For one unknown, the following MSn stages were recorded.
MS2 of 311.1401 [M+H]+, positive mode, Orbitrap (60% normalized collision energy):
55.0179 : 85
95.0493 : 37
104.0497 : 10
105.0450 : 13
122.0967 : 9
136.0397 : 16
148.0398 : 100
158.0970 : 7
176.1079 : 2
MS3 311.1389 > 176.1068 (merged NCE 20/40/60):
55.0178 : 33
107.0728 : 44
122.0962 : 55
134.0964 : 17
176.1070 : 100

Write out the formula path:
C18H19N2O3+ -(C7H5NO2)-> C11H14NO+
Best-fit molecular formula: C18H18N2O3. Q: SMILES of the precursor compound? Cc1cc(C)cc(NC(=O)CCn2c(=O)oc3ccccc32)c1.
